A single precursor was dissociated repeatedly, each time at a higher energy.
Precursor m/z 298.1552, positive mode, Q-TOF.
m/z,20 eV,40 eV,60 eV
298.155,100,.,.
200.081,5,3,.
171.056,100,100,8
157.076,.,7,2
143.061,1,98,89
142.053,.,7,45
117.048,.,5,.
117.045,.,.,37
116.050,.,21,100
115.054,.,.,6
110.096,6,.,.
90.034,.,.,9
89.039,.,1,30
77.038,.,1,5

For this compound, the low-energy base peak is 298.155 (C17H20N3O2+) and the high-energy base peak is 116.050 (C8H6N+).
{"adduct": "[M+H]+", "fragments": "171.056 C10H7N2O+, 143.061 C9H7N2+, 142.053 C9H6N2+, 116.050 C8H6N+, 89.039 C7H5+", "formula": "C17H19N3O2", "smiles": "O=C(c1cccc(-n2cccn2)c1)N1CC(C2CCOC2)C1", "name": "1-{3-[3-(oxolan-3-yl)azetidine-1-carbonyl]phenyl}-1H-pyrazole"}
